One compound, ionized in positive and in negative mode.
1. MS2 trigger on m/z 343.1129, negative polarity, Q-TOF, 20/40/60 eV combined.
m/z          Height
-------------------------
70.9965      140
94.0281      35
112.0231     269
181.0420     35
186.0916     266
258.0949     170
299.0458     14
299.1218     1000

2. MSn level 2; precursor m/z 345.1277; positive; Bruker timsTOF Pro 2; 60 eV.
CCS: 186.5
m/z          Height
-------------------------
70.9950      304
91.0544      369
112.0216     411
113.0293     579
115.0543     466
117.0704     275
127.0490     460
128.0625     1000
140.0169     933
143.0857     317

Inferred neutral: 344.1202 from 343.1129 as [M-H]-; 344.1204 from 345.1277 as [M+H]+
- Which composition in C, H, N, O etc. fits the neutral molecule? C18H20N2O3S
- Fragment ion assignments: from the [M-H]- precursor, 299.1218 C17H19N2OS-; 186.0916 C12H12NO-; 112.0231 C5H6NS-
- What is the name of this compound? 1-(2,4-dimethyl-1,3-thiazole-5-carbonyl)-4-phenylpiperidine-4-carboxylic acid
- Resolved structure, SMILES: Cc1nc(C)c(C(=O)N2CCC(C(=O)O)(c3ccccc3)CC2)s1
